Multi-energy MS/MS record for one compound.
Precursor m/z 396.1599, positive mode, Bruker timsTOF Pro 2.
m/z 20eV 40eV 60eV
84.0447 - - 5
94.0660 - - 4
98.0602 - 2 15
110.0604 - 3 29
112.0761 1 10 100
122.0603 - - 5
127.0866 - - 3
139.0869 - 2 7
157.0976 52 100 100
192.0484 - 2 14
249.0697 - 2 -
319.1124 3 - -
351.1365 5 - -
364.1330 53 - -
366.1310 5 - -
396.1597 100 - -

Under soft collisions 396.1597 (C18H26N3O5S+) leads; under hard collisions 112.0761 (C6H10NO+) leads.
ADDUCT	[M+H]+
FORMULA	C18H25N3O5S
SMILES	c12sc(NC(=O)CN3CCC(O)(C(N)=O)CC3)c(C(=O)OC)c1CCCC2
